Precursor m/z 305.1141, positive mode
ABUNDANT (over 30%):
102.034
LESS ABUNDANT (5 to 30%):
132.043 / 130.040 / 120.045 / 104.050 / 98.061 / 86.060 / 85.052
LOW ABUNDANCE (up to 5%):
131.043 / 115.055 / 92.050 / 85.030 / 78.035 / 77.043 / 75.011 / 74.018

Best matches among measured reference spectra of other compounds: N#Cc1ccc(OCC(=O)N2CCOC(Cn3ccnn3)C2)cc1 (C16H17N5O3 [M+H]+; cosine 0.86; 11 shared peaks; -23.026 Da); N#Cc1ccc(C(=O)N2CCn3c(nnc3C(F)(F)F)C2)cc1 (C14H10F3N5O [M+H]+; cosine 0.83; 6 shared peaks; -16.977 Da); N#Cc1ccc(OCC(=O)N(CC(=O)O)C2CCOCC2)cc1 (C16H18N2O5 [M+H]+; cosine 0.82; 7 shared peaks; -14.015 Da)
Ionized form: [M+H]+
What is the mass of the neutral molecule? 304.1059
Candidate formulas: C15H16N2O5 (+3.0 ppm), C12H20ClF3O3 (+5.0 ppm), C8H16F4N6S (-8.2 ppm), C14H19F2O3P (+9.3 ppm), C8H21FN4O3S2 (+9.6 ppm); 49 CHNOPSFCl formulas within 10 ppm
Which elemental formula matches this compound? C15H16N2O5
Structure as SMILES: N#Cc1ccc(OCC(=O)N2CCOCC2CC(=O)O)cc1
Instrument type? Bruker timsTOF Pro 2
Which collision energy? 60 eV
